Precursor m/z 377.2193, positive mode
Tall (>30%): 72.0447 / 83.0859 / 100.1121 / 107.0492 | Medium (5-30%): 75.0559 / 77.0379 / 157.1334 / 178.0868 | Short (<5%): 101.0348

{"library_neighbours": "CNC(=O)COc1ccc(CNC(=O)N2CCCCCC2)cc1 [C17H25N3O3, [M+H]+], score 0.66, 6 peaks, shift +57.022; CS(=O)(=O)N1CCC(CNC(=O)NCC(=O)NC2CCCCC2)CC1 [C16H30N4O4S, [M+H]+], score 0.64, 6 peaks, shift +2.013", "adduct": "[M+H]+", "candidate_formulas": "C19H34ClFN2S (+1.3 ppm), C19H28N4O4 (+2.6 ppm), C15H32F3N2O3P (+4.7 ppm); 44 CHNOPSFCl formulas within 10 ppm", "formula": "C19H28N4O4", "fragments": "100.1121 C6H14N+; 83.0859 C6H11+; 72.0447 C3H6NO+", "smiles": "CNC(=O)COc1ccc(CNC(=O)NCC(=O)NC2CCCCC2)cc1", "instrument": "Bruker timsTOF Pro 2", "collision_energy": "60 eV", "ccs": "186.5"}
